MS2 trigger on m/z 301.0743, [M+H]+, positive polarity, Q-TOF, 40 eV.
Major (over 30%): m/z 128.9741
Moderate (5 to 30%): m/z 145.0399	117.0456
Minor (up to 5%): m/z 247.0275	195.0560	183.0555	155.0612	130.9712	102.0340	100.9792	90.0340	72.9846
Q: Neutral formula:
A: C16H13ClN2O2
Q: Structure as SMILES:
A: N#Cc1cccc(N(C(=O)c2ccc(Cl)o2)C2CCC2)c1
